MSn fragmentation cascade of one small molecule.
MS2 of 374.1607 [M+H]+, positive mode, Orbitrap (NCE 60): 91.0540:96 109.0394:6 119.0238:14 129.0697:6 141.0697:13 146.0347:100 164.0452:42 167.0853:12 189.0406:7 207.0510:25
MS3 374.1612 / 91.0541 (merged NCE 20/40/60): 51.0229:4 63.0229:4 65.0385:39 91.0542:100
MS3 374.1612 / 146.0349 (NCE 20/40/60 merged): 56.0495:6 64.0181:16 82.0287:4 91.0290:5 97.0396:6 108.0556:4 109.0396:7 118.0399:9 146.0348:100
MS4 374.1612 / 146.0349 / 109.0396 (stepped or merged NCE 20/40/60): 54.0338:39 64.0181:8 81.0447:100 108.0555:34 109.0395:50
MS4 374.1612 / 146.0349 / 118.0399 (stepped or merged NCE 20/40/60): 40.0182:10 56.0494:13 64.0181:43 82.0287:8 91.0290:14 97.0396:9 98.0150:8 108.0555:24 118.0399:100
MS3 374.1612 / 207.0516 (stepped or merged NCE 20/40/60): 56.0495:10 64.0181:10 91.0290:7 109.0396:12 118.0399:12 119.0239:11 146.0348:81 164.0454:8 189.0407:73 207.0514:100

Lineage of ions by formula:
C21H20N5O2+, minus C14H13N5O2 gives C7H7+
C21H20N5O2+, minus C14H16N2O gives C7H4N3O+, minus CO gives C6H4N3+
- What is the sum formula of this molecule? C21H19N5O2
- What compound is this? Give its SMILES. NC(=O)c1cnn2c(C(=O)N3C4C=C(c5ccccc5)CC3CC4)ccnc12
